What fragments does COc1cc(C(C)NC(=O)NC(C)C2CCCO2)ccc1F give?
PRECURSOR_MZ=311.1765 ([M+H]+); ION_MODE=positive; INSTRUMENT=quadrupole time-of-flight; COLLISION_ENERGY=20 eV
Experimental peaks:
99.0810 35%
116.1076 100%
153.0716 6%
159.1135 3%
311.1775 5%
